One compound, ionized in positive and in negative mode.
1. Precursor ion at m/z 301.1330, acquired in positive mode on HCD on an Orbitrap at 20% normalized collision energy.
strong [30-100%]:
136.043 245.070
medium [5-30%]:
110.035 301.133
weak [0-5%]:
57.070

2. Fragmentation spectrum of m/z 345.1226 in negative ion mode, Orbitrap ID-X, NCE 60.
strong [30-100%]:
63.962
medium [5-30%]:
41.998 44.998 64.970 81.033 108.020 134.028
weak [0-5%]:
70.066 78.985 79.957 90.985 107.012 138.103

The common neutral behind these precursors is 300.1257 from 301.1330 as [M+H]+, 300.1244 from 345.1226 as [M+HCOO]-.
Q: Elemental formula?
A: C12H20N4O3S
Q: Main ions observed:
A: from the [M+H]+ precursor, 245.070 C8H13N4O3S+, 136.043 C4H10NO2S+, 110.035 C4H4N3O+, 57.070 C4H9+
Q: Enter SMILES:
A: CC(C)(C)n1cc(NC(=O)N2CCS(=O)(=O)CC2)cn1
